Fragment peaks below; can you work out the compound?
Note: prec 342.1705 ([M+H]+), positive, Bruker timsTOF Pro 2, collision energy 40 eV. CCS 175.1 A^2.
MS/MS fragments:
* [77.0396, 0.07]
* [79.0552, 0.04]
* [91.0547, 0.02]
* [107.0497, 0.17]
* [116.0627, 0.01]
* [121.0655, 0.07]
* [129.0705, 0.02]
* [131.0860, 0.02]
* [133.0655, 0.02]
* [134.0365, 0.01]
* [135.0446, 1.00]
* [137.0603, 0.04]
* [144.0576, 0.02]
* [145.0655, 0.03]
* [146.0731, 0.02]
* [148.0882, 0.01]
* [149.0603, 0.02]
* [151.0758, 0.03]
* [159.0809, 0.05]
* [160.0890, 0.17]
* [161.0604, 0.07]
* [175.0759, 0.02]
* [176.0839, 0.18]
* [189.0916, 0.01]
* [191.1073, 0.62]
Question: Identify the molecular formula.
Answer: C20H23NO4
Question: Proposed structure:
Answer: c1(CC2CN(C(=O)c3cc(C)ccc3O)C2)cc(OC)cc(OC)c1
